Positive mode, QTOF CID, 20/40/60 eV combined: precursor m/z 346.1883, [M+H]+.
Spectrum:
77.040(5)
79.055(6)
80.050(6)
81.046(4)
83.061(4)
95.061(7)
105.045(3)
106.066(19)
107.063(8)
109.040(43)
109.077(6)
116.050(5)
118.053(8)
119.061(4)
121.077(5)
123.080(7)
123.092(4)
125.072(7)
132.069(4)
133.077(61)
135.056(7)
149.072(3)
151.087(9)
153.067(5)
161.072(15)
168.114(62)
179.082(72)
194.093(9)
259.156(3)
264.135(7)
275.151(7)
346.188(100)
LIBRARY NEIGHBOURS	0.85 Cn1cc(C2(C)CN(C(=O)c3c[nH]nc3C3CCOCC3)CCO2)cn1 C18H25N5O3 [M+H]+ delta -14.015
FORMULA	C17H23N5O3
GROUPS	amide; morpholine; pyrazole
SMILES	Cn1cc(C2CN(C(=O)c3c[nH]nc3C3CCOCC3)CCO2)cn1
